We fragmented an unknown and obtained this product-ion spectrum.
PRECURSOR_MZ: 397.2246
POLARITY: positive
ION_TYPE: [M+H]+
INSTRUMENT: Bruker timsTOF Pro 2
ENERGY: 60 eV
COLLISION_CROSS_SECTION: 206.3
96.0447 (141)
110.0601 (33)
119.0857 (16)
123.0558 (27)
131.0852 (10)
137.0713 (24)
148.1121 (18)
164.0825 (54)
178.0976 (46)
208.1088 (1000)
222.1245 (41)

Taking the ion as [M+H]+, the neutral mass is 397.2246 - 1.0073 = 396.2173 Da.
At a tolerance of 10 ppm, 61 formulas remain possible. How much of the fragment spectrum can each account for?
C19H29FN4O4 +0.1 ppm, 100%
C20H33N2O4P -1.2 ppm, 100%
C15H28N10OS +1.3 ppm, 100%
C22H28N4O3 +3.0 ppm, 100%
Tied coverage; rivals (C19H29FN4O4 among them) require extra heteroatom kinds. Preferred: C22H28N4O3, +3.0 ppm, RDBE 11.
MS2 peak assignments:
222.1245 C11H16N3O2+, loss of C11H13NO
208.1088 C10H14N3O2+, loss of C12H15NO
178.0976 C9H12N3O+, loss of C13H17NO2
164.0825 C8H10N3O+, loss of C14H19NO2
96.0447 C5H6NO+, loss of C17H23N3O2
Fragment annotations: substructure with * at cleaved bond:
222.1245 *CCc1c(C)nc(N2CCOCC2)[nH]c1=O
208.1088 *Cc1c(C)nc(N2CCOCC2)[nH]c1=O
Candidate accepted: Cc1cccc2c1CCN(C(=O)CCc1c(C)nc(N3CCOCC3)[nH]c1=O)C2, C22H28N4O3.
